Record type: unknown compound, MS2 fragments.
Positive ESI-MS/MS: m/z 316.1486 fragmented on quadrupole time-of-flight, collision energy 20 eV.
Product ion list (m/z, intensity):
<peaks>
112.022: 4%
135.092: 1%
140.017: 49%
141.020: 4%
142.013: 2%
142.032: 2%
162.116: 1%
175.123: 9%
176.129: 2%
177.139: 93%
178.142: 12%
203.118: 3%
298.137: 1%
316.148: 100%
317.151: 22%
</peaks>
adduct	[M+H]+
formula	C17H21N3OS
smiles	Cc1nc(CC(=O)N2CC(C)CN(C)c3ccccc32)cs1
